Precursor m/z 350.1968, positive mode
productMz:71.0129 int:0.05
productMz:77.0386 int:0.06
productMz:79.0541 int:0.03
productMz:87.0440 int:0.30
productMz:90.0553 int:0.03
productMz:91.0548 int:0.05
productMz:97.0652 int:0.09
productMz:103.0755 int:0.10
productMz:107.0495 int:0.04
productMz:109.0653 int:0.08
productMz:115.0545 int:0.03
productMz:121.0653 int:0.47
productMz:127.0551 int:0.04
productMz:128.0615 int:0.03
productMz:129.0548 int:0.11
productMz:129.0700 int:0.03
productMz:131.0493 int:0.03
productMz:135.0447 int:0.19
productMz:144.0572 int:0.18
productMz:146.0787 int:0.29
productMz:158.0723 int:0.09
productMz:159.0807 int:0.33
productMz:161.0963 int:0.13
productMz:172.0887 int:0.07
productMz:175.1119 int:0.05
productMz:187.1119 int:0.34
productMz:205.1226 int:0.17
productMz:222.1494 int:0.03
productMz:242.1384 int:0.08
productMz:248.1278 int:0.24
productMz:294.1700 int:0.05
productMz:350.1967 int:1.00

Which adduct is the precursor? [M+H]+
From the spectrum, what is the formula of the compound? C19H27NO5
Which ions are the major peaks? 187.1119 C13H15O+, 159.0807 C11H11O+, 121.0653 C8H9O+
Annotated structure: O1CCC(CNC(=O)CC2OCCCO2)(c2ccc(OC)cc2)CC1
Instrument: Bruker timsTOF Pro 2
CE: stepped 20/40/60 eV
Collision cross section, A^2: 186.1
